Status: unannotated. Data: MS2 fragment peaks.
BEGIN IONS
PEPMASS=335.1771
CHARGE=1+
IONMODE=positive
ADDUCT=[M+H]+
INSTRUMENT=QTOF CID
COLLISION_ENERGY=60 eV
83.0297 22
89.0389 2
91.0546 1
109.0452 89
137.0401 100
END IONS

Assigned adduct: [M+H]+. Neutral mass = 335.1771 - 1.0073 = 334.1698 Da.
formula_candidates=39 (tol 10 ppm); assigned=C18H23FN2O3; error=+1.7 ppm; rdbe=8
Reading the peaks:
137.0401 C8H6FO+, loss of C10H18N2O2
109.0452 C7H6F+, loss of C11H18N2O3; fluorobenzyl
This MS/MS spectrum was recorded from Cc1cccc(C(=O)N2CCC(C3OCCC3C(N)=O)CC2)c1F, which has the formula C18H23FN2O3.
